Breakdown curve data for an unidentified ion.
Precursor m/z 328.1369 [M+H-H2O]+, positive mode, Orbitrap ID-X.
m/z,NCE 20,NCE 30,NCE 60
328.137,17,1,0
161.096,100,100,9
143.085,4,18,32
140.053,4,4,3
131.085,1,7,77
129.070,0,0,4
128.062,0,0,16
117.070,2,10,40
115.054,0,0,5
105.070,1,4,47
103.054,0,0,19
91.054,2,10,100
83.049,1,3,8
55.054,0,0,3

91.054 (C7H7+) becomes the base peak at high energy, while 161.096 (C11H13O+) holds that role at low energy.
fragments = 161.096 C11H13O+; 143.085 C11H11+; 131.085 C10H11+; 128.062 C10H8+; 117.070 C9H9+; 105.070 C8H9+; 103.054 C8H7+; 91.054 C7H7+
formula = C19H23NO3S
smiles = CC(O)(CNC(=O)C1(c2ccccc2)CCOCC1)c1cccs1
